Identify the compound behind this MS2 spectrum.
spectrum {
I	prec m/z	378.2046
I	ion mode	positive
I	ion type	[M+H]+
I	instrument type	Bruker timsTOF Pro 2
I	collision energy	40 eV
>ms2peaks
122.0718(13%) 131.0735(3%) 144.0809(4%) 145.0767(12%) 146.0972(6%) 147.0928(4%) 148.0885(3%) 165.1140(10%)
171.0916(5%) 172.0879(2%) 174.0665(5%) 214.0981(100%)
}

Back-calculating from [M+H]+, 378.2046 - 1.0073 yields a neutral mass of 377.1973 Da.
Taking C20H23N7O from the 52 candidates at 10 ppm (+2.4 ppm error, RDBE 13).
Annotated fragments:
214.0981 C12H12N3O+, loss of C8H12N4
174.0665 C9H8N3O+, loss of C11H16N4
171.0916 C11H11N2+, loss of C9H13N5O
165.1140 C8H13N4+, loss of C12H11N3O
148.0885 C8H10N3+, loss of C12H14N4O
122.0718 C6H8N3+, loss of C14H16N4O
Taken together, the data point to N-[5-methyl-1-(4-methylphenyl)-1H-pyrazol-3-yl]-4-(pyrazin-2-yl)piperazine-1-carboxamide (C20H23N7O; Cc1ccc(-n2nc(NC(=O)N3CCN(c4cnccn4)CC3)cc2C)cc1).
